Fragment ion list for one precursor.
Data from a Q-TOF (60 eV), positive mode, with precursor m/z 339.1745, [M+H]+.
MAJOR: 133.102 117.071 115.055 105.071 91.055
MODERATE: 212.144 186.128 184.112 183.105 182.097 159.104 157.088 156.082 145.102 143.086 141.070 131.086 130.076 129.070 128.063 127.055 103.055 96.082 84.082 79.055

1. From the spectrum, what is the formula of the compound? C17H26N2O3S
2. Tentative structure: CNS(=O)(=O)CC(=O)N1CCCCC1c1ccc(C(C)C)cc1
